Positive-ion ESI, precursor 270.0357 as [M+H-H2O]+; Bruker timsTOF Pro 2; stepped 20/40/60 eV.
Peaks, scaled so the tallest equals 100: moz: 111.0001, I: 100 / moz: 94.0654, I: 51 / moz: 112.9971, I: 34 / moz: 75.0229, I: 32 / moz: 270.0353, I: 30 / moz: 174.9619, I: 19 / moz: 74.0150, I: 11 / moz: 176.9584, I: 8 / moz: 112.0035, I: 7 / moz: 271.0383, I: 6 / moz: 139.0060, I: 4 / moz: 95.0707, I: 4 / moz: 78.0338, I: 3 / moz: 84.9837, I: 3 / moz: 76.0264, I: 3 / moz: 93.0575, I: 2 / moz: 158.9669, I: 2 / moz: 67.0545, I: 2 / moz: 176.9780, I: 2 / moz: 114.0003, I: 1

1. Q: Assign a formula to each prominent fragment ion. 174.9619 C6H4ClO2S+, 111.0001 C6H4Cl+, 94.0654 C6H8N+, 78.0338 C5H4N+, 75.0229 C6H3+, 74.0150 C6H2+
2. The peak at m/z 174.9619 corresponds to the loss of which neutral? C6H9N
3. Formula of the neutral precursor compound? C12H14ClNO3S
4. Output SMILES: O=S(=O)(c1cccc(Cl)c1)N1CC(O)C2(CC2)C1
5. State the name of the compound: 5-(3-chlorobenzenesulfonyl)-5-azaspiro[2.4]heptan-7-ol
